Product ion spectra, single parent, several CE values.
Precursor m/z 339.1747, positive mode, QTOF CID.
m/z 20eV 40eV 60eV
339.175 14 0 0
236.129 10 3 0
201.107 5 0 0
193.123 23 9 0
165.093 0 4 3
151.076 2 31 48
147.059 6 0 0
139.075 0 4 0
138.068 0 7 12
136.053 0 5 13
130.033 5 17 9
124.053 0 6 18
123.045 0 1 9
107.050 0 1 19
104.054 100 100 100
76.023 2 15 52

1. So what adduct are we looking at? [M+H]+
2. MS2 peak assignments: 193.123 C12H17O2+, 138.068 C8H10O2+, 136.053 C8H8O2+, 130.033 C5H8NOS+, 124.053 C7H8O2+, 107.050 C7H7O+, 104.054 C4H10NS+, 76.023 C2H6NS+
3. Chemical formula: C17H26N2O3S
4. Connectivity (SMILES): C(=O)(NCC(C)(C)c1ccc(OC)c(OC)c1)N1CCSCC1
